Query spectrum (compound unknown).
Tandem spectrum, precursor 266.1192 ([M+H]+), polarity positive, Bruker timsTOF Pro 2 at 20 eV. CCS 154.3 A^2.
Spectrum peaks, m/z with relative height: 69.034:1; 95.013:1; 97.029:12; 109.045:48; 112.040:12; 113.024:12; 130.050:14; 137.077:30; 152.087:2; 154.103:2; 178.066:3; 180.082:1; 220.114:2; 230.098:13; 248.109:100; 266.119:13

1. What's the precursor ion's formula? C14H17FNO3+
2. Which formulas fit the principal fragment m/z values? 248.109 C14H15FNO2+; 230.098 C14H13FNO+; 137.077 C9H10F+; 130.050 C5H8NO3+; 113.024 C5H5O3+; 112.040 C5H6NO2+; 109.045 C7H6F+; 97.029 C5H5O2+
3. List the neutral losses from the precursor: H2O (water) to 248.109, H4O2 (two waters) to 230.098
4. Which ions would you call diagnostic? 109.045 = fluorobenzyl
5. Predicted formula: C14H16FNO3
6. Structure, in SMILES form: CC(Cc1ccccc1F)NC(=O)C1(C(=O)O)CC1
